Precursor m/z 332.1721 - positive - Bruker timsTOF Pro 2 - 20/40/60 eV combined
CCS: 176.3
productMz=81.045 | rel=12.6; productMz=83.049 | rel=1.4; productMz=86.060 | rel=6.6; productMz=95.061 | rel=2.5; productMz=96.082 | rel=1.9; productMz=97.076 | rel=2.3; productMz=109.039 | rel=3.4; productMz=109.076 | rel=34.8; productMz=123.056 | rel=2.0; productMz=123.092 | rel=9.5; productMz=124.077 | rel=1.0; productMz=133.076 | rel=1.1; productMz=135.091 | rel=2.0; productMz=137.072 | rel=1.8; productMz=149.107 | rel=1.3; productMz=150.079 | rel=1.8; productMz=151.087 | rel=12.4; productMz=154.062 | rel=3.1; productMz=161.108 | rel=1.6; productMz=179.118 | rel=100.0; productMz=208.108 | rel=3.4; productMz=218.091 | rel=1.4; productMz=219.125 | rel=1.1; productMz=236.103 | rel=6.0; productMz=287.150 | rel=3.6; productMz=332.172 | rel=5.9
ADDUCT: [M+H]+
FORMULA: C16H21N5O3
PRECURSOR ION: C16H22N5O3+
FRAGMENTS: 287.150 C15H19N4O2+, 236.103 C11H14N3O3+, 179.118 C10H15N2O+, 151.087 C8H11N2O+, 123.092 C7H11N2+, 109.076 C6H9N2+, 86.060 C4H8NO+, 81.045 C4H5N2+
NEUTRAL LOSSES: CH3NO (formamide (or NH3 + CO)) to 287.150
SMILES: CCn1cc(C2OCCCC2NC(=O)c2cc(C)nc(O)n2)cn1
NAME: N-[(2R,3S)-2-(1-ethyl-1H-pyrazol-4-yl)oxan-3-yl]-2-hydroxy-6-methylpyrimidine-4-carboxamide
